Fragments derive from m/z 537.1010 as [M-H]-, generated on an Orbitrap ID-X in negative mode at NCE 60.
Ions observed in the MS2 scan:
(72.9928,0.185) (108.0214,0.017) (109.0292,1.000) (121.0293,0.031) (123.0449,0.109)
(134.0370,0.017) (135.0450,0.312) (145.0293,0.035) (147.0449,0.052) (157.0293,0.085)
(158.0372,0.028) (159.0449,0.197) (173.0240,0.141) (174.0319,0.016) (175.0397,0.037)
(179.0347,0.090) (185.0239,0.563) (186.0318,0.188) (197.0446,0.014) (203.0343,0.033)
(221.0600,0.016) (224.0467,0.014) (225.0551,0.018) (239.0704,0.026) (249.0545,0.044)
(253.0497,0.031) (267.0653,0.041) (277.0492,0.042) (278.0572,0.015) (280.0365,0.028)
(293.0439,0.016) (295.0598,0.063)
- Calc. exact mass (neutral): 538.1111
- What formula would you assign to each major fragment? 186.0318 C11H6O3-, 185.0239 C11H5O3-, 173.0240 C10H5O3-, 159.0449 C10H7O2-, 135.0450 C8H7O2-, 123.0449 C7H7O2-, 109.0292 C6H5O2-, 72.9928 C2HO3-
- What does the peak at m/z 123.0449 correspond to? C7H7O2-
- From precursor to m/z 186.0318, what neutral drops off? C16H15O9
- List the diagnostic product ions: 179.0347 = caffeate
- Molecular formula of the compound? C27H22O12
- How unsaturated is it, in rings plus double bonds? 17
- Anyone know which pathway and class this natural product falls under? Shikimates and Phenylpropanoids / Lignans / Neolignans
- Please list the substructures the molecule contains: carboxylic acid, ester, phenol, benzene ring
- Give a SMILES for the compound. Oc1ccc(C=CC(=O)OC(Cc2ccc(O)c(O)c2)C(=O)O)c2c1OC(c1ccc(O)c(O)c1)C2C(=O)O
- Any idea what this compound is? Lithospermic acid
